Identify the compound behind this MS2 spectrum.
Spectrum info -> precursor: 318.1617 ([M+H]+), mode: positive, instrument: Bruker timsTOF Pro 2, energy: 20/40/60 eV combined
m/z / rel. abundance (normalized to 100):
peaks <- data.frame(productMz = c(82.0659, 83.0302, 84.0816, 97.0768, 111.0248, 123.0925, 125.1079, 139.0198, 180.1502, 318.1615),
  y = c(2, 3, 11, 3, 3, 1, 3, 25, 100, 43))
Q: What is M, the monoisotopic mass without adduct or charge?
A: 317.1540
Q: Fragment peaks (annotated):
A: 139.0198 C7H4FO2+, 97.0768 C5H9N2+, 84.0816 C5H10N+, 83.0302 C5H4F+
Q: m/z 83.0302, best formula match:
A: C5H4F+
Q: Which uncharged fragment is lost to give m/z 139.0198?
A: C10H17N3
Q: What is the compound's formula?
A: C17H20FN3O2
Q: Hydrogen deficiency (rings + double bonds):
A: 9
Q: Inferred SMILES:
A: CCn1cc(C2CCN(C(=O)c3ccc(F)cc3O)CC2)cn1
